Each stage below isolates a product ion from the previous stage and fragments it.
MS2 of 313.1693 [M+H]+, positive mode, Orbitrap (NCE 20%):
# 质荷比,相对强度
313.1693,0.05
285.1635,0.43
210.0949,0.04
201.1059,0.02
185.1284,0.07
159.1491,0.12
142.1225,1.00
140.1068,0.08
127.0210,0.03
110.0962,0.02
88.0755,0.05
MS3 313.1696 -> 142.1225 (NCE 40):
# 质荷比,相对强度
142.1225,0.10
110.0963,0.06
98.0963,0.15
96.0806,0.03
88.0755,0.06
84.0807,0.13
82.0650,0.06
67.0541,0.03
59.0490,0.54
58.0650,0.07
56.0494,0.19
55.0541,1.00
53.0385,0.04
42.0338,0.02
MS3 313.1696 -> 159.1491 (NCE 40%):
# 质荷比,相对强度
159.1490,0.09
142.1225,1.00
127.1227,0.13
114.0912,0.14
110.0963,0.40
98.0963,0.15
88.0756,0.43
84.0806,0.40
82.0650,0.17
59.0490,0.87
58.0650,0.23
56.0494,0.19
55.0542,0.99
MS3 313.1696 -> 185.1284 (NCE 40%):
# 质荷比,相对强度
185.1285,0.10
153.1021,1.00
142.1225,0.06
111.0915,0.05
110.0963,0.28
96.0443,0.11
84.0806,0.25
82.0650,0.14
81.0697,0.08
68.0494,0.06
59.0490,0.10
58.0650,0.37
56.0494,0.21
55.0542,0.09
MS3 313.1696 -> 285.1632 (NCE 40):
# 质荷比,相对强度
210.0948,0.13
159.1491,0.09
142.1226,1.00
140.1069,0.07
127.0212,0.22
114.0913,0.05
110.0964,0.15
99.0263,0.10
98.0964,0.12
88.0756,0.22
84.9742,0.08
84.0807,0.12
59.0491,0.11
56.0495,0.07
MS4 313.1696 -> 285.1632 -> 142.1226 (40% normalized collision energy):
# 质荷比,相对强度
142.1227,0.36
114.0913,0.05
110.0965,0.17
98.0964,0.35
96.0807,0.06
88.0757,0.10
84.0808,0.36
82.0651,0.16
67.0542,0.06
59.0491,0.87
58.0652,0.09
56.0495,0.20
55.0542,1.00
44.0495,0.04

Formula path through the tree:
C14H25N4O2S+ -(C6H9N3OS)-> C8H16NO+
C14H25N4O2S+ -(C6H6N2OS)-> C8H19N2O+
C14H25N4O2S+ -(C5H8N2S)-> C9H17N2O2+
C14H25N4O2S+ -(N2)-> C14H25N2O2S+ -(C6H9NOS)-> C8H16NO+
Q: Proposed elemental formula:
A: C14H24N4O2S
Q: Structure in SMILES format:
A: CCCc1nnsc1C(=O)NC1CCN(CCOC)CC1
